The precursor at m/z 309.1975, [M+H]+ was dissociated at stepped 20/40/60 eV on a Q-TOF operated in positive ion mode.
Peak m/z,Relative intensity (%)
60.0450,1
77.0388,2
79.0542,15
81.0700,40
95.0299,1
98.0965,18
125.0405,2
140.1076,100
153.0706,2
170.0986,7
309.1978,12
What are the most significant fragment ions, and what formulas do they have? 140.1076 C8H14NO+, 98.0965 C6H12N+, 81.0700 C6H9+. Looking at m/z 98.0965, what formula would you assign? C6H12N+. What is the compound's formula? C17H25FN2O2. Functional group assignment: amide; secondary amine; benzene ring; aryl fluoride. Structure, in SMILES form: CC(=O)NC1CCC(NC(C)COc2ccc(F)cc2)CC1. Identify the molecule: N-(4-{[1-(4-fluorophenoxy)propan-2-yl]amino}cyclohexyl)acetamide.
